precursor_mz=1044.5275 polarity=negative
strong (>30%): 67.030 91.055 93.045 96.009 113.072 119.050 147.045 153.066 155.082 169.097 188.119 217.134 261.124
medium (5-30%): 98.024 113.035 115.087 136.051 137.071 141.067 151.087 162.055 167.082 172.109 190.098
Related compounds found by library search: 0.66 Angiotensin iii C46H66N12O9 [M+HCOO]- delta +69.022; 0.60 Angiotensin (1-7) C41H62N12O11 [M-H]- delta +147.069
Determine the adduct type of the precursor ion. [M-H]-
Give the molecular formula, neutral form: C50H71N13O12
Any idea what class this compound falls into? Carboxylic acids and derivatives / Amino acids, peptides, and analogues
Anyone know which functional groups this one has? carboxylic acid, amide, phenol, primary amine, guanidine, benzene ring, pyrrolidine
Putative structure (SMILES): C1CC(C(=O)NC(Cc2ccccc2)C(=O)O)N(C(=O)C(Cc2cnc[nH]2)NC(=O)C(NC(=O)C(Cc2ccc(O)cc2)NC(=O)C(NC(=O)C(CCCN=C(N)N)NC(=O)C(N)CC(=O)O)C(C)C)C(C)CC)C1
Name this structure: Angiotensin ii
Which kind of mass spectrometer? Orbitrap ID-X
Energy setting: 60% (normalized)
